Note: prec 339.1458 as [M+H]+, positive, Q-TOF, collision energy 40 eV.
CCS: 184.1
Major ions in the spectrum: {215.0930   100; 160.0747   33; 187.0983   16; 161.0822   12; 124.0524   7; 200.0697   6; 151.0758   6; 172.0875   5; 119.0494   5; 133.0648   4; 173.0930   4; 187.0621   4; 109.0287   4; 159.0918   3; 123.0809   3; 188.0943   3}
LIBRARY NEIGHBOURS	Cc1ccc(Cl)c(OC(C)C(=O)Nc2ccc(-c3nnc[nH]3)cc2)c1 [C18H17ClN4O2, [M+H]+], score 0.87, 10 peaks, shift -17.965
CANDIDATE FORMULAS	C9H20FN8O3P (+1.5 ppm), C17H26Cl2F2 (+1.7 ppm), C18H18N4O3 (+1.9 ppm), C11H23FN6OS2 (+7.8 ppm); 54 CHNOPSFCl formulas within 10 ppm
FORMULA	C18H18N4O3
FRAGMENTS	215.0930 C11H11N4O+, 187.0983 C10H11N4+, 187.0621 C9H7N4O+, 161.0822 C8H9N4+, 151.0758 C9H11O2+, 133.0648 C9H9O+, 119.0494 C8H7O+, 109.0287 C6H5O2+
RDBE	12
SMILES	COc1ccc(OC(C)C(=O)Nc2cccc(-c3nnc[nH]3)c2)cc1
